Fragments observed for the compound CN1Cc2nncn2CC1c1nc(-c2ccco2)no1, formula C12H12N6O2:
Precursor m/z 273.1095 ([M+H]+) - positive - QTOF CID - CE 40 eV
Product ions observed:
70.042 | 131 <C2H4N3+> / 79.030 | 85 <C4H3N2+> / 82.066 | 244 / 83.049 | 832 / 93.045 | 95 <C5H5N2+> / 96.056 | 447 <C4H6N3+> / 97.064 | 385 / 107.025 | 640 <C5H3N2O+> / 109.064 | 221 / 109.077 | 611 / 110.072 | 133 <C5H8N3+> / 111.067 | 156 <C4H7N4+> / 121.041 | 263 <C6H5N2O+> / 123.067 | 468 <C5H7N4+> / 135.021 | 116 / 137.083 | 999 <C6H9N4+>
CCS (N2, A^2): 160.7
